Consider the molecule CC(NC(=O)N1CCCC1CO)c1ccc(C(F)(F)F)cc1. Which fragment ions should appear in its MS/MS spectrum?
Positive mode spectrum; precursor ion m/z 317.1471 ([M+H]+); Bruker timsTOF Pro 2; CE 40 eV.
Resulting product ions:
# > 30 %
84.082 [C5H10N+] 102.092 [C5H12NO+]
# 5–30 %
85.066 [C5H9O+] 133.046 153.052 173.058 [C9H8F3+]
# ≤ 5 %
82.066 [C5H8N+]
Collision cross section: 174.7
